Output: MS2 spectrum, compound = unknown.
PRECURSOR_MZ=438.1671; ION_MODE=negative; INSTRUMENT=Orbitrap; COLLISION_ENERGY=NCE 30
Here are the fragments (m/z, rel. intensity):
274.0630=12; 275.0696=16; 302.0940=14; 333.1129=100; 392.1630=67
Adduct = [M+HCOO]-
Neutral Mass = 393.1689
Precursor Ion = C23H24N3O6-
Fragments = 392.1630 C22H22N3O4-; 302.0940 C18H12N3O2-; 274.0630 C16H8N3O2-
Neutral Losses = CH2O2 (formic acid from the adduct) to 392.1630
Formula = C22H23N3O4
Rdbe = 13
Class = Benzodiazines
Smiles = c1(OCCOC)cc2c(Nc3cccc(C#C)c3)ncnc2cc1OCCOC
Name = Erlotinib
